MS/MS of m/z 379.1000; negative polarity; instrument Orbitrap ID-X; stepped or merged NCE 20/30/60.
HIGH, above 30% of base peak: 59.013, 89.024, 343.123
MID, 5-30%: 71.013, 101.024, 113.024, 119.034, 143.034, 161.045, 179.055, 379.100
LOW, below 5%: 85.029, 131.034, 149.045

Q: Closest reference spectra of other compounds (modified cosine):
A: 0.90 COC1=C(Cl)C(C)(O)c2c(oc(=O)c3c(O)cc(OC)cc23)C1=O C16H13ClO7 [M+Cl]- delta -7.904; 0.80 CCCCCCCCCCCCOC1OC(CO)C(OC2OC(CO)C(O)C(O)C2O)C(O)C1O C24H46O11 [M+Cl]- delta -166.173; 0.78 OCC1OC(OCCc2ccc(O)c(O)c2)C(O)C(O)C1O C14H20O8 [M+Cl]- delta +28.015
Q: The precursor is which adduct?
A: [M+Cl]-
Q: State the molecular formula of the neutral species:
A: C12H24O11
Q: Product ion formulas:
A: 343.123 C12H23O11-; 179.055 C6H11O6-; 119.034 C4H7O4-; 113.024 C5H5O3-; 101.024 C4H5O3-; 89.024 C3H5O3-; 71.013 C3H3O2-; 59.013 C2H3O2-
Q: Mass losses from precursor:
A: ClH (hydrogen chloride) to 343.123
Q: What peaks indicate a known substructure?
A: 113.024 = hexuronic-acid or hexose ring fragment; 59.013 = acetate or sugar cross-ring ion
Q: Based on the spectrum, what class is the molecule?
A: Fatty acyl glycosides
Q: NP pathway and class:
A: Carbohydrates / Saccharides
Q: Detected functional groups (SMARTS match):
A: alcohol; glycoside
Q: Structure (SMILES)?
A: OC1C(CO)OC(OC(C(O)CO)C(O)C(O)CO)C(O)C1O
Q: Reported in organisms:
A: Helianthus annuus
